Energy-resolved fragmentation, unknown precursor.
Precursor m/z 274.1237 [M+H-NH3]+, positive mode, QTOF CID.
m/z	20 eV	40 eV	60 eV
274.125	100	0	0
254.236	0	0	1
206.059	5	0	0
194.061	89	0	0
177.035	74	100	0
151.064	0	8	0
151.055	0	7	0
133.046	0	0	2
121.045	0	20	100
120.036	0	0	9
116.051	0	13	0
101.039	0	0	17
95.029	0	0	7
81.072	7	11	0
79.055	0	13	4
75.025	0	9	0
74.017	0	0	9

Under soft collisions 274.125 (C16H17FNO2+) leads; under hard collisions 121.045 (C8H6F+) leads.
{"fragments": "194.061 C10H9FNO2+; 177.035 C10H6FO2+; 121.045 C8H6F+; 81.072 C6H9+", "formula": "C16H19FN2O2", "smiles": "Cc1ccc(F)c2oc(C(=O)NC3(CN)CCCC3)cc12"}
